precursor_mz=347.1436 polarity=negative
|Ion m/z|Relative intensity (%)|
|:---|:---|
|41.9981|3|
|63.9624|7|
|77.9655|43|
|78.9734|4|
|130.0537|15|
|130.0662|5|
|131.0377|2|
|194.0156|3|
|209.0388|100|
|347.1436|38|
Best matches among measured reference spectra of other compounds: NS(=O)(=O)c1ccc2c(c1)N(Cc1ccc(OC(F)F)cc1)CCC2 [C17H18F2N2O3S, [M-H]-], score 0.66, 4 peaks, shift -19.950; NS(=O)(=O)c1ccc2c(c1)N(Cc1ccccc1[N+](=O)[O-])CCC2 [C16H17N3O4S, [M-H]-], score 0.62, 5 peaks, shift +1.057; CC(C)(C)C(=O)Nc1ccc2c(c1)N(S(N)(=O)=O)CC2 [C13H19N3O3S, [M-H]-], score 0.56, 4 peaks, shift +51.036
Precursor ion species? [M-H]-
Monoisotopic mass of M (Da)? 348.1508
Candidate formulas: C18H24N2O3S (+0.3 ppm), C8H20ClF3N10 (-1.2 ppm), C16H26FO5P (+2.0 ppm), C15H25FN2O4S (-3.0 ppm), C12H25N6O2PS (+3.3 ppm); 37 CHNOPSFCl formulas within 5 ppm
Give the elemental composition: C18H24N2O3S
Any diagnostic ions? 41.9981 = cyanate
Structure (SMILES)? c1cccc2c(S(=O)(=O)NC(=O)CCCC3CCCC3)cn(C)c12
Instrument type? Orbitrap ID-X, MSn scans merged into one pseudo-MS2
Energy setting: NCE 20/40/45/60 merged
